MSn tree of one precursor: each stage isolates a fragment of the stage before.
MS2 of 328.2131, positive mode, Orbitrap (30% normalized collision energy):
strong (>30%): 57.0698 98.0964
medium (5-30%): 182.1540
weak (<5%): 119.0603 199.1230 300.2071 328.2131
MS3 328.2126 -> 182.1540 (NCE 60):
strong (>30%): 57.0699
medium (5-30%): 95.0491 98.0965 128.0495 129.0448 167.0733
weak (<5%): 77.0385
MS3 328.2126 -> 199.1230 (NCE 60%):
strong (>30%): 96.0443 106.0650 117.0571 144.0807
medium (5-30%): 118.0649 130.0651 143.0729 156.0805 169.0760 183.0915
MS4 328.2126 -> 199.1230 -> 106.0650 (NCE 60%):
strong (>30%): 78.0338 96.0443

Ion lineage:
C18H26N5O+ -(C7H6N4)-> C11H20NO+
Identify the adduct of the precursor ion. [M+H]+. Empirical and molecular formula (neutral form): C18H25N5O. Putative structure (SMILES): CC(C)(C)C(=O)N1CCC(Cn2cc(-c3ccccn3)nn2)CC1.
